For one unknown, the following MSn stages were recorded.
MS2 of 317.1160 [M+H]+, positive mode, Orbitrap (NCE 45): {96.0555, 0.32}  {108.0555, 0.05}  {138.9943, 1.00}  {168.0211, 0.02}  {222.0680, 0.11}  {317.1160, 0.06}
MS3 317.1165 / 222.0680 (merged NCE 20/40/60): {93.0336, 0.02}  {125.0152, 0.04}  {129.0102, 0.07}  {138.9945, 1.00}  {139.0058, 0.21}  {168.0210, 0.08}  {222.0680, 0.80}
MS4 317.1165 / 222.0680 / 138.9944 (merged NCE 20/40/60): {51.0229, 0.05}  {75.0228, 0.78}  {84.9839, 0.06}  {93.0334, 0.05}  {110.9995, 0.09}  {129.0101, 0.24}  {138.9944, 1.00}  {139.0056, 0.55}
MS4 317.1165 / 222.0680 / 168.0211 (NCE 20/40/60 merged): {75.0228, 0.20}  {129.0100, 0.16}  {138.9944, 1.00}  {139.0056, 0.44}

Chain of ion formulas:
C16H18ClN4O+, minus C4H5N3 gives C12H13ClNO+, minus C5H9N gives C7H4ClO+
C16H18ClN4O+, minus C4H5N3 gives C12H13ClNO+, minus C4H6 gives C8H7ClNO+
formula: C16H17ClN4O
smiles: O=C(c1ccccc1Cl)N1CCC(Nc2ccncn2)CC1
